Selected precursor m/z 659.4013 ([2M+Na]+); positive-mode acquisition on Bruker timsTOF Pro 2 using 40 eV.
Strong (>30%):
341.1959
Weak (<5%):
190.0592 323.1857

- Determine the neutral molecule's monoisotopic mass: 318.2056
- Identify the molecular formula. C17H26N4O2
- Write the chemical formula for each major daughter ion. 341.1959 C17H26N4NaO2+
- Double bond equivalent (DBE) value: 7
- Inferred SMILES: C(=O)(c1cc(C)nc(NC)n1)N1CCCC1C1CCCCC1O
